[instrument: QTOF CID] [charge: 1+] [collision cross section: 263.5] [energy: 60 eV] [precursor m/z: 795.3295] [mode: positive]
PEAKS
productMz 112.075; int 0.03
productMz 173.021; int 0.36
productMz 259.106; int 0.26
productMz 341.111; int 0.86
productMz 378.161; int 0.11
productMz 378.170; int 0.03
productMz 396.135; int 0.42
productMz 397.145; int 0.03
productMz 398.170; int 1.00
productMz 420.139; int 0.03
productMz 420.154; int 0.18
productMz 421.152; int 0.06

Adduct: [2M+H]+
Formula: C19H22F3N3O3
Precursor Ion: C38H45F6N6O6+
Smiles: CCN1CC(C(=O)N2CCN(C(=O)c3cccc(C(F)(F)F)c3)CC2)CC1=O
